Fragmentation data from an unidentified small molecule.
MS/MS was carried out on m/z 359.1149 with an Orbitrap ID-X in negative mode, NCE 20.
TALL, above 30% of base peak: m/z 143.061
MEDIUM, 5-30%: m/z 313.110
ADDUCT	[M+HCOO]-
PRECURSOR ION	C20H15N4O3-
NEUTRAL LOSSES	CH2O2 (formic acid from the adduct) to 313.110
FORMULA	C19H14N4O
RDBE	15
CLASS	Organoheterocyclic compounds / Quinolines and derivatives
GROUPS	urea; benzene ring; pyridine
SMILES	O=C(Nc1ccc2ncccc2c1)Nc1ccc2ncccc2c1
NAME	1,3-Di-6-quinolylurea
